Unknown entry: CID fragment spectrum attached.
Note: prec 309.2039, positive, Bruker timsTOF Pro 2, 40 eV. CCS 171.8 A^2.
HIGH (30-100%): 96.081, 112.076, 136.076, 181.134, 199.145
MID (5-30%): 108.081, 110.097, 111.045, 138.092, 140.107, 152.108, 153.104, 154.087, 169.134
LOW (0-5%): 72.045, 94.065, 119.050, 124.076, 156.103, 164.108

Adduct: [M+H]+. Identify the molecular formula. C14H24N6O2. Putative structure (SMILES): CN(C)C(=O)CC1(O)CCCN(Cc2nnnn2C2CC2)C1.
